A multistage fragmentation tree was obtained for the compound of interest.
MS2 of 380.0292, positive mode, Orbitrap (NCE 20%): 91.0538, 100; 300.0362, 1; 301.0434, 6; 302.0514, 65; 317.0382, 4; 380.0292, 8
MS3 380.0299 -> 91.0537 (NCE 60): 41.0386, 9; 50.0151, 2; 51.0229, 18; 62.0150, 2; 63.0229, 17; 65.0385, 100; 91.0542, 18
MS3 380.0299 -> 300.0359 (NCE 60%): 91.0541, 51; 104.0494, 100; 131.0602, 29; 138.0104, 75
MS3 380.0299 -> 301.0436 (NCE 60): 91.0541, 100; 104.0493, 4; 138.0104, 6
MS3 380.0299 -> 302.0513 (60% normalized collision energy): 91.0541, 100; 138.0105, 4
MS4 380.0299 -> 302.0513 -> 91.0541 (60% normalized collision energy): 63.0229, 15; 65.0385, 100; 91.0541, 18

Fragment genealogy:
C16H15ClN3O2S2+ -(C9H8ClN3O2S2)-> C7H7+
C16H15ClN3O2S2+ -(CH4O2S)-> C15H11ClN3S+
C16H15ClN3O2S2+ -(CH3O2S)-> C15H12ClN3S+
C16H15ClN3O2S2+ -(CH2O2S)-> C15H13ClN3S+ -(C8H6ClN3S)-> C7H7+
- Fragmented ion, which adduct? [M+H]+
- Which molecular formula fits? C16H14ClN3O2S2
- Assigned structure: CS(=O)(=O)n1nc(-c2ccc(Cl)cc2)nc1SCc1ccccc1
